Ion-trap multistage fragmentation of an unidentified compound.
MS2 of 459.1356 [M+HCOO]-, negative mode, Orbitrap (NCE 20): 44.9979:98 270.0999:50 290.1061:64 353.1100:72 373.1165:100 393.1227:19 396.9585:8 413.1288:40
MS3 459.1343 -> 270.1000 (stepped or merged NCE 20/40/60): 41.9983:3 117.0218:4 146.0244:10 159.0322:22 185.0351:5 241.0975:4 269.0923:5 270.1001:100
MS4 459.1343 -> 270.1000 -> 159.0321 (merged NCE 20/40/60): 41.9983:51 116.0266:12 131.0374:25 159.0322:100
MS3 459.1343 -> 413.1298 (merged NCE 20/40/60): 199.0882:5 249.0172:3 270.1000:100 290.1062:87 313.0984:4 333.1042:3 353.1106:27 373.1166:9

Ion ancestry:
C18H21F6N2O5- -(CH2O2)-> C17H19F6N2O3-
Q: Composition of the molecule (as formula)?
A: C17H20F6N2O3
Q: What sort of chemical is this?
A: Benzenoids > Benzene and substituted derivatives > Benzoic acids and derivatives
Q: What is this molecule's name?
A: flecainide
Q: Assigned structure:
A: O=C(NCC1CCCCN1)c1cc(OCC(F)(F)F)ccc1OCC(F)(F)F
